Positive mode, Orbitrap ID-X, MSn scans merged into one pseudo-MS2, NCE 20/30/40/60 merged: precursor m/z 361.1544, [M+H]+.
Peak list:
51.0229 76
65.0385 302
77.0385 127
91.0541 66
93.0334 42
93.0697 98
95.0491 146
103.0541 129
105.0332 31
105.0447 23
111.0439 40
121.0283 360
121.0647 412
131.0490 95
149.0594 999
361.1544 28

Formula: C22H20N2O3
Smiles: O=C(Nc1cccc(NC(=O)c2ccccc2)c1)c1ccccc1OCC
